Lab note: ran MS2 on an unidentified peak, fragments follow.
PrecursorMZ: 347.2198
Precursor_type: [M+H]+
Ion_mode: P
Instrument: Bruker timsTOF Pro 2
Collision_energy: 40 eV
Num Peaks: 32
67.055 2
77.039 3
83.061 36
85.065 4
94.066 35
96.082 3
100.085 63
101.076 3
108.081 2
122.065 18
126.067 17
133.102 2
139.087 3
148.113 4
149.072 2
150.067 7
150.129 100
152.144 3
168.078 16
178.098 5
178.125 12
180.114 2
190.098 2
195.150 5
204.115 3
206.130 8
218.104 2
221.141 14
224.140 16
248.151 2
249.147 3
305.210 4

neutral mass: 346.2117
formula: C17H26N6O2
smiles: CC(=O)N(C)CCc1noc(C2CCc3nnn(CC(C)C)c3C2)n1
